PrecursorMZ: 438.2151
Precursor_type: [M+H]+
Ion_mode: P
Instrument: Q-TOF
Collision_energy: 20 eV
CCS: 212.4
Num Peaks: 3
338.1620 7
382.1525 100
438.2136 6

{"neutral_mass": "437.2063", "candidate_formulas": "C23H27N5O4 (+3.5 ppm), C20H28F5N3O2 (-5.4 ppm), C18H28ClN9O2 (+5.4 ppm), C21H27N9S (-7.3 ppm), C17H30ClF2N7O2 (-9.0 ppm); 119 CHNOPSFCl formulas within 10 ppm", "formula": "C23H27N5O4", "fragments": "382.1525 C19H20N5O4+, 338.1620 C18H20N5O2+", "groups": "amide; carbamate; benzene ring; piperazine; imidazole", "smiles": "Cn1ccnc1C1CN(C(=O)OC(C)(C)C)CCN1C(=O)c1cc(-c2ccccc2)no1"}
